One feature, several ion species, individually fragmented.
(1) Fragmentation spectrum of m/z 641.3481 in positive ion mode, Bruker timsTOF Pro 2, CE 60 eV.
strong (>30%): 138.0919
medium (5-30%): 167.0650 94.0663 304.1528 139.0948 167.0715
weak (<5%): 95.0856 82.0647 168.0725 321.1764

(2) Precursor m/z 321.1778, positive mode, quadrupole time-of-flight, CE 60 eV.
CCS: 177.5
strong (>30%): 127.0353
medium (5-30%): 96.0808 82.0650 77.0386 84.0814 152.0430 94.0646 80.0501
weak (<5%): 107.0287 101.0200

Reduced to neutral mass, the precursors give 320.1704 from 641.3481 as [2M+H]+; 320.1705 from 321.1778 as [M+H]+.
Formula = C18H22F2N2O
Fragments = from the [M+H]+ precursor, 127.0353 C7H5F2+; 96.0808 C6H10N+; 84.0814 C5H10N+; 82.0650 C5H8N+; 77.0386 C6H5+
Smiles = O=C1CCC(NC2CC(c3cc(F)cc(F)c3)C2)C2(CCC2)N1
Name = 9-{[3-(3,5-difluorophenyl)cyclobutyl]amino}-5-azaspiro[3.5]nonan-6-one
